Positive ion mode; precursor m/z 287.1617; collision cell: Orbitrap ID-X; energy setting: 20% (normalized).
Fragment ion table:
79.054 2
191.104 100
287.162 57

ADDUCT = [M+H]+
CANDIDATE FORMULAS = C14H18N6O (+0.7 ppm), C10H23FN2O6 (+1.4 ppm), C14H26N2S2 (+2.4 ppm), C11H19FN6O2 (-3.2 ppm), C13H22F4O2 (-4.1 ppm); 7 CHNOPSFCl formulas within 5 ppm
FORMULA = C14H18N6O
PRECURSOR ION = C14H19N6O+
FRAGMENTS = 191.104 C8H11N6+
CLASS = Nucleoside and nucleotide analogues / Cyclopentyl nucleosides
SMILES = Nc1nc(NC2CC2)c2ncn(C3C=CC(CO)C3)c2n1
NAME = abacavir
